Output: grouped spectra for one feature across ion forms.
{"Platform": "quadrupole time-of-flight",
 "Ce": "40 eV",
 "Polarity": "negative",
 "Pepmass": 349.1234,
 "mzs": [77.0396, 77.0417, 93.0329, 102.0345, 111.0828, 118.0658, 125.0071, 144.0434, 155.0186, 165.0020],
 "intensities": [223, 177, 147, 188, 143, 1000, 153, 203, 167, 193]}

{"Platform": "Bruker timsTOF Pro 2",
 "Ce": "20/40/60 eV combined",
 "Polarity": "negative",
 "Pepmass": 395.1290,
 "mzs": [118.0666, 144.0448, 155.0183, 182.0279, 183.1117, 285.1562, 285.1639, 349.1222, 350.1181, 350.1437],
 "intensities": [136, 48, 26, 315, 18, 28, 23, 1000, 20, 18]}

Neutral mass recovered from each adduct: 350.1307 from 349.1234 as [M-H]-; 350.1308 from 395.1290 as [M+HCOO]-.
Formula: C17H22N2O4S
Fragments: from the [M+HCOO]- precursor, 349.1222 C17H21N2O4S-, 182.0279 C8H8NO2S-, 144.0448 C9H6NO-, 118.0666 C8H8N-
Smiles: C=C(C)C1OCCC1CNC(=O)NC1CS(=O)(=O)c2ccccc21
